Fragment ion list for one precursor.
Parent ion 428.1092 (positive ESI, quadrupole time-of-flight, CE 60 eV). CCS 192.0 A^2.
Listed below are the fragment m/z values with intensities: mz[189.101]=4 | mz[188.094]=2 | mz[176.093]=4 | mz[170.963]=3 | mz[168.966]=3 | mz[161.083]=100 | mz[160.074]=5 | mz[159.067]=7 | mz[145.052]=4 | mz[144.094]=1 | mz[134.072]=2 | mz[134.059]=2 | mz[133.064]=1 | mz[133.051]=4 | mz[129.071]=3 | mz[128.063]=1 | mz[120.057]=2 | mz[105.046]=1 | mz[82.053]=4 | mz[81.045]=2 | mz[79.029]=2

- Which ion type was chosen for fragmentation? [M+H]+
- Top-ranked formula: C20H22BrN5O
- Predicted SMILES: Brc1cccc(C2(CNc3ccc4nnc(C5CC5)n4n3)CCOCC2)c1
